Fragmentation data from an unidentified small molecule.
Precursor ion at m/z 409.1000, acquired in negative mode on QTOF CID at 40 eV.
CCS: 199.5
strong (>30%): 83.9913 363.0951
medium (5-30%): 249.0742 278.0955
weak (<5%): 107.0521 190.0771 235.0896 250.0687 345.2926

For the [M+HCOO]- case the neutral comes to 409.1000 - 44.9982 = 364.1018 Da.
Taking C16H20N4O2S2 from the 129 candidates at 10 ppm (-2.7 ppm error, RDBE 9).
Which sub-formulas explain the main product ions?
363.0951 C16H19N4O2S2-, loss of formic acid from the adduct (CH2O2)
278.0955 C13H16N3O2S-, loss of C4H5NO2S
83.9913 C3H2NS-, loss of C14H19N3O4S
Final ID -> O=C(NCc1nccs1)C1CCC(C(=O)NCc2nccs2)CC1 | C16H20N4O2S2
